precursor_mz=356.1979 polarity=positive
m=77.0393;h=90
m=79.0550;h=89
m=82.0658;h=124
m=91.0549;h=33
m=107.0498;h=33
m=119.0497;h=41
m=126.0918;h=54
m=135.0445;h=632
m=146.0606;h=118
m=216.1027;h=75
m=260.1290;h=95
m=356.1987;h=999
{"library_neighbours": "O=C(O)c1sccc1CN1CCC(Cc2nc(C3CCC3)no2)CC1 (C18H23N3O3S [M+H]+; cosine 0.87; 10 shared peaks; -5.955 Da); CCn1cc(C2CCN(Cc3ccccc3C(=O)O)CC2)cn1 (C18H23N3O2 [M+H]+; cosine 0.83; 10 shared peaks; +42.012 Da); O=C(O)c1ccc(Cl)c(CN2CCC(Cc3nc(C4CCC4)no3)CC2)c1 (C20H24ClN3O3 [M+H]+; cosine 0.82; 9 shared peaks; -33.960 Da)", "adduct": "[M+H]+", "formula": "C20H25N3O3", "precursor_ion": "C20H26N3O3+", "smiles": "C1CCC1c1noc(CC2CCN(Cc3ccccc3C(=O)O)CC2)n1", "instrument": "Bruker timsTOF Pro 2", "collision_energy": "20/40/60 eV combined", "ccs": "192.5"}
